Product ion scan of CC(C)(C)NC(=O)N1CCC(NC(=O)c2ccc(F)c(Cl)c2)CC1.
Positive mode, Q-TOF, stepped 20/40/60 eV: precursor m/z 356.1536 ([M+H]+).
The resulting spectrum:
84.0818 ... 25% = C5H10N+, 128.9909 ... 18% = C6H3ClF+, 156.9857 ... 86% = C7H3ClFO+, 174.0123 ... 10% = C7H6ClFNO+, 240.0594 ... 6% = C12H12ClFNO+
257.0860 ... 100% = C12H15ClFN2O+, 283.0652 ... 79% = C13H13ClFN2O2+, 300.0919 ... 27% = C13H16ClFN3O2+, 356.1538 ... 4% = C17H24ClFN3O2+
Ion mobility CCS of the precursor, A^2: 186.4
